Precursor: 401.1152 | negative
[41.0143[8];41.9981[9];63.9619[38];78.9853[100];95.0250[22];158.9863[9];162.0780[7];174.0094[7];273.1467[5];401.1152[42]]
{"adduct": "[M-H]-", "neutral_mass": "402.1225", "formula": "C18H21F3N2O3S", "fragments": "95.0250 C4H3N2O-, 78.9853 CH3O2S-, 63.9619 O2S-", "smiles": "CC(c1nc(C2(c3cccc(C(F)(F)F)c3)CCCCC2)no1)S(C)(=O)=O", "instrument": "Orbitrap ID-X, MSn scans merged into one pseudo-MS2", "collision_energy": "merged NCE 20/30/40/60"}
